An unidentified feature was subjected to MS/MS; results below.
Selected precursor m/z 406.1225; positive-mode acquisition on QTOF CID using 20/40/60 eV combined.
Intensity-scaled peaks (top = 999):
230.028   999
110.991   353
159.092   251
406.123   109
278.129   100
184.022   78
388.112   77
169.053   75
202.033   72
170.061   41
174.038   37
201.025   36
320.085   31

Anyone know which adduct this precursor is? [M+H]+. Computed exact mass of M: 405.1147. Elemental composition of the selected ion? C22H20N3O3S+. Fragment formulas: 278.129 C17H16N3O+; 230.028 C12H8NO2S+; 184.022 C11H6NS+; 159.092 C10H11N2+; 110.991 C5H3OS+. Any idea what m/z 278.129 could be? C17H16N3O+. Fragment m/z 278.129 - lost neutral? C5H4O2S. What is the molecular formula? C22H19N3O3S. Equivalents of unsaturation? 15. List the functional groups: amide; lactam; benzene ring; thiophene. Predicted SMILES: O=C(Nc1ccccc1N1CCCC1=O)c1cccc(NC(=O)c2cccs2)c1. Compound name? N-(3-{[2-(2-oxopyrrolidin-1-yl)phenyl]carbamoyl}phenyl)thiophene-2-carboxamide.
